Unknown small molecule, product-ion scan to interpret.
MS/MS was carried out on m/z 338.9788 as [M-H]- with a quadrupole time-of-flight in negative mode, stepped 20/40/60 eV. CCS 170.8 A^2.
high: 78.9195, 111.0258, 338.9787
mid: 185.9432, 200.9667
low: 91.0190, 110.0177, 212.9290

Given [M-H]-, one obtains M = 338.9788 + 1.0073 = 339.9861 Da.
Allowing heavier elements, C13H10BrFN2O3 fits at +0.6 ppm (RDBE 9).
Breaking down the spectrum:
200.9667 C6H6BrN2O-, loss of C7H3FO2
185.9432 C5H3BrN2O-, loss of C8H6FO2
111.0258 C6H4FO-, loss of C7H5BrN2O2
91.0190 C6H3O-, loss of C7H6BrFN2O2
78.9195 Br-, loss of C13H9FN2O3; bromide
Product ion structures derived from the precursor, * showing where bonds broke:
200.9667 *Nc1cn(C)cc(Br)c1=O
185.9432 *Nc1cn(*)cc(Br)c1=O
111.0258 *c1ccc(O)cc1F
91.0190 *c1ccc(O)cc1*
Solution: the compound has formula C13H10BrFN2O3 and SMILES O=c1c(Br)cn(C)cc1NC(=O)c1ccc(O)cc1F.
